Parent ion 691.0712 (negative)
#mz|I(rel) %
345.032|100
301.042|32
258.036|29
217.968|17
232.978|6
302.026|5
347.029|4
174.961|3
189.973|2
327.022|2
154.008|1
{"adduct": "[2M-H]-", "formula": "C13H15ClN2O5S", "fragments": "345.032 C13H14ClN2O5S-, 301.042 C12H14ClN2O3S-, 258.036 C11H13ClNO2S-", "smiles": "NC(=O)c1cc(Cl)cc(S(=O)(=O)N2CCC(C(=O)O)CC2)c1", "name": "1-(3-carbamoyl-5-chlorobenzenesulfonyl)piperidine-4-carboxylic acid", "instrument": "Bruker timsTOF Pro 2", "collision_energy": "60 eV", "ccs": "233.8"}
